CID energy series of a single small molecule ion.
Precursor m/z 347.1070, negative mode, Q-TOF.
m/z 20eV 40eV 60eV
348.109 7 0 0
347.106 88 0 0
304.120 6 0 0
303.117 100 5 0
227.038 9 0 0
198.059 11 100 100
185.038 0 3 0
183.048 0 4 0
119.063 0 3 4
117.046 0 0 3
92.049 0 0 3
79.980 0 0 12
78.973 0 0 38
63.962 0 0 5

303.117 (C16H19N2O2S-) dominates at low energy and 198.059 (C9H12NO2S-) at high energy.
Q: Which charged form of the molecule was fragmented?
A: [M-H]-
Q: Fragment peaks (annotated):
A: 303.117 C16H19N2O2S-, 198.059 C9H12NO2S-, 79.980 H2NO2S-, 78.973 HNO2S-
Q: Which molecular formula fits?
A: C17H20N2O4S
Q: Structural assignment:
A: Cc1ccnc(CNS(=O)(=O)c2cc(C(=O)O)ccc2C(C)C)c1
